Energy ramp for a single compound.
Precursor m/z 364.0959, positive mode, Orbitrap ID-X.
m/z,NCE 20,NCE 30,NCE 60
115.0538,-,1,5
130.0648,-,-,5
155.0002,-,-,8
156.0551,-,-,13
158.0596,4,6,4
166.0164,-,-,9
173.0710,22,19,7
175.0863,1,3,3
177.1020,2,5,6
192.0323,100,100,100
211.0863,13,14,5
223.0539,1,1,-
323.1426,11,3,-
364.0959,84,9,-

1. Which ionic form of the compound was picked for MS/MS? [M+H]+
2. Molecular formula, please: C19H14ClN5O
3. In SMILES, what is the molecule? Clc1cc(C#N)cnc1N1CC(n2nc(-c3ccccc3)ccc2=O)C1
